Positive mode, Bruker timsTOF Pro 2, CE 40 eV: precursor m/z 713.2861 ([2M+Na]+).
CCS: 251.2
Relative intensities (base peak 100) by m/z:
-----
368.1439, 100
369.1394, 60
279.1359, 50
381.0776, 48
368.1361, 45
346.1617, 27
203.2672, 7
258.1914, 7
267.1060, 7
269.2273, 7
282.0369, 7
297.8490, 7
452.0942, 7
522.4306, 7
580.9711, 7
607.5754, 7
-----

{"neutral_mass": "345.1489", "formula": "C18H20FN3O3", "groups": "amide, methoxy, benzene ring, piperidine, aryl fluoride", "smiles": "COc1cccc(C(=O)N2CCCC(c3noc(C4CC4)n3)C2)c1F"}
